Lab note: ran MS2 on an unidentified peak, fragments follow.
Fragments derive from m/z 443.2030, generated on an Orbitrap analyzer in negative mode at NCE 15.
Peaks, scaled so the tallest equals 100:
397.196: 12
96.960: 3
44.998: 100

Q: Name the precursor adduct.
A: [M+HCOO]-
Q: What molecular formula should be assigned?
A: C18H25F3N6O
Q: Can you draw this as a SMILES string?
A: CCCN(CCC)C(=O)c1cc2n(n1)C(C(F)(F)F)CC(c1cnn(C)c1)N2
